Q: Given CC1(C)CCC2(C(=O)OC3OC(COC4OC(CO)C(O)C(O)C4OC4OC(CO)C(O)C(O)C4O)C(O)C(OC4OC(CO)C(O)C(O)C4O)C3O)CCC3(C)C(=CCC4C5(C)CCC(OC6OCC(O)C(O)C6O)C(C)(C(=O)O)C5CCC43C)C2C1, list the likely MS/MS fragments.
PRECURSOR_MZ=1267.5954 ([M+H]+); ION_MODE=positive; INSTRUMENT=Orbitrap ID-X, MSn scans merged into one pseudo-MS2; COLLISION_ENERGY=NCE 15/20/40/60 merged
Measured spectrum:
Tall, over 30%	85.0283 / 145.0494 / 325.1133
Medium, 5 to 30%	127.0388 / 163.0596 / 295.1023
